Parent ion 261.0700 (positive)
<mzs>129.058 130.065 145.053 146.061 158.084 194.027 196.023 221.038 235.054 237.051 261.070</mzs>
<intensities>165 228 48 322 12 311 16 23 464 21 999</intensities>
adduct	[M+H]+
candidate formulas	C13H12N2O2S (+3.0 ppm), C10H11ClF2N4 (-5.0 ppm), C6H12F3N4O2P (-8.7 ppm); 37 CHNOPSFCl formulas within 10 ppm
formula	C13H12N2O2S
smiles	C#CCN(C)S(=O)(=O)c1cccc2cnccc12
name	N-methyl-N-(prop-2-yn-1-yl)isoquinoline-5-sulfonamide
instrument	Bruker timsTOF Pro 2
collision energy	20 eV
ccs	156.2
